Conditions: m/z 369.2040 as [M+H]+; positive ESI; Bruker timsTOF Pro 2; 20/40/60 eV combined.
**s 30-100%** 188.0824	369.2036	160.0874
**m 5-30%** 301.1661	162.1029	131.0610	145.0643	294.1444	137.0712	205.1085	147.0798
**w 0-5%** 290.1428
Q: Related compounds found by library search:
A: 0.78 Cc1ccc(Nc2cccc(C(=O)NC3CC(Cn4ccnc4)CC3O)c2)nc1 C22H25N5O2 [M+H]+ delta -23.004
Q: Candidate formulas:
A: C11H26ClFN10O (+1.0 ppm), C19H24N6O2 (+1.8 ppm), C17H23F3N6 (+8.4 ppm), C20H29FO5 (-8.6 ppm); 53 CHNOPSFCl formulas within 10 ppm
Q: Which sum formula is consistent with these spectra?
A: C19H24N6O2
Q: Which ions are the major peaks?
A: 301.1661 C16H21N4O2+, 290.1428 C17H16N5+, 205.1085 C10H13N4O+, 188.0824 C10H10N3O+, 162.1029 C9H12N3+, 160.0874 C9H10N3+, 137.0712 C7H9N2O+, 131.0610 C8H7N2+
Q: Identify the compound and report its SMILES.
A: CN(C)c1nc2cc(C(=O)NC3CC(Cn4ccnc4)CC3O)ccc2[nH]1
